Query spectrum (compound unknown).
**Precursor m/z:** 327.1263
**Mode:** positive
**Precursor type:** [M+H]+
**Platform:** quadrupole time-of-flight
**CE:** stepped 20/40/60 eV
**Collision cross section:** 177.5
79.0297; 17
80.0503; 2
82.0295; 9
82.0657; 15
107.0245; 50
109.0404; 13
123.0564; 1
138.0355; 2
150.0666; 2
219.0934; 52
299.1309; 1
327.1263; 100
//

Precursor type [M+H]+; M(neutral) = 327.1263 - 1.0073 = 326.1190 Da.
Accurate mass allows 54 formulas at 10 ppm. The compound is C17H15FN4O2 (+3.4 ppm, 12 rings plus double bonds).
Going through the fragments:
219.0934 C12H12FN2O+, loss of C5H4N2O
107.0245 C5H3N2O+, loss of C12H13FN2O
82.0657 C5H8N+, loss of C12H8FN3O2
These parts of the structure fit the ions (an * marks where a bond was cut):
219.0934 *N1CCC(c2noc3cc(F)ccc23)CC1
107.0245 *C(=O)c1cncnc1
82.0657 *C1CCN(*)CC1
Record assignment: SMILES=O=C(c1cncnc1)N1CCC(c2noc3cc(F)ccc23)CC1; formula=C17H15FN4O2
